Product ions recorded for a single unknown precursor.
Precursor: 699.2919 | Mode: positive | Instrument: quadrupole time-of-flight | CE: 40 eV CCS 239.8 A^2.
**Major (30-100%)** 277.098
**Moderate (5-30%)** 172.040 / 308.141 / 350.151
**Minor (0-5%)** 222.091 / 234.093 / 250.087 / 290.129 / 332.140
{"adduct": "[2M+H]+", "formula": "C20H19N3O3", "name": "N-{3-[(N-methylacetamido)methyl]phenyl}-5-phenyl-1,3-oxazole-4-carboxamide", "smiles": "CC(=O)N(C)Cc1cccc(NC(=O)c2ncoc2-c2ccccc2)c1"}
